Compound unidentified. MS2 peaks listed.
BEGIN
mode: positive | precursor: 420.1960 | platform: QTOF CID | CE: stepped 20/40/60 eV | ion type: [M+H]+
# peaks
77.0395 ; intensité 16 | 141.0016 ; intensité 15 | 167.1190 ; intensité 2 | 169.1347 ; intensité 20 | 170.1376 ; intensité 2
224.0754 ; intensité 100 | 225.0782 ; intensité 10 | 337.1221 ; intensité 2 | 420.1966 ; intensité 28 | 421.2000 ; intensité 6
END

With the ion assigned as [M+H]+, the free molecule has mass 420.1960 - 1.0073 = 419.1887.
Elemental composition C21H29N3O4S (+2.0 ppm, RDBE 9), picked from 119 formulas within 10 ppm.
How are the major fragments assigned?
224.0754 C11H14NO2S+, loss of C10H16N2O2
169.1347 C9H17N2O+, loss of C12H13NO3S
141.0016 C6H5O2S+, loss of C15H25N3O2
77.0395 C6H5+, loss of C15H25N3O4S; phenyl
The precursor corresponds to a C21H29N3O4S species with structure CN1CCC2(CCN(C(=O)C3CCCCN3S(=O)(=O)c3ccccc3)CC2)C1=O.
